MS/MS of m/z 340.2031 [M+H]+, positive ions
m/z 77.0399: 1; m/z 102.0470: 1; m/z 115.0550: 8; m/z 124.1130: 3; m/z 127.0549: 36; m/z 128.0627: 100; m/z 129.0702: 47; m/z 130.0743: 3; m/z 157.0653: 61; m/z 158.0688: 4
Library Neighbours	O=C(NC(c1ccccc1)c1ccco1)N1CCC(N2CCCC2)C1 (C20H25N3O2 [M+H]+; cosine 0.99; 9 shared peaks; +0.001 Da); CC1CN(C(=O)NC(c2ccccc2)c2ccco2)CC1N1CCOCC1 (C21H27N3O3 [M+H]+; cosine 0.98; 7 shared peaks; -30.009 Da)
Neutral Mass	339.1947
Candidate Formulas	C10H26FN9OS (-2.0 ppm), C20H25N3O2 (+3.4 ppm), C15H26ClN7 (+5.9 ppm); 28 CHNOPSFCl formulas within 10 ppm
Formula	C20H25N3O2
Fragments	157.0653 C11H9O+; 129.0702 C10H9+; 128.0627 C10H8+; 127.0549 C10H7+
Smiles	O=C(NC1CCN(C2CC2)CC1)NC(c1ccccc1)c1ccco1
Name	1-(1-cyclopropylpiperidin-4-yl)-3-[(furan-2-yl)(phenyl)methyl]urea
Instrument	Bruker timsTOF Pro 2
Collision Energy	60 eV
Ccs	184.6
